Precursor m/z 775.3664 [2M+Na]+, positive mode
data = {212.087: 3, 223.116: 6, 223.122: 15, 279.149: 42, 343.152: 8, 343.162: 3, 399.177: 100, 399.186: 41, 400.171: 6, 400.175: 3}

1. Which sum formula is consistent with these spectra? C22H24N4O2
2. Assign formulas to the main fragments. 343.152 C19H20N4NaO+; 279.149 C18H19N2O+; 223.122 C15H15N2+
3. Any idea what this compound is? 1-benzyl-5-[(5-ethyl-1,2,4-oxadiazol-3-yl)methyl]-3-methyl-2,3,4,5-tetrahydro-1H-1,5-benzodiazepin-2-one
4. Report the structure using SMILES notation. CCc1nc(CN2CC(C)C(=O)N(Cc3ccccc3)c3ccccc32)no1
5. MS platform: Bruker timsTOF Pro 2
6. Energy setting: 40 eV
7. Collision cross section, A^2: 259.9
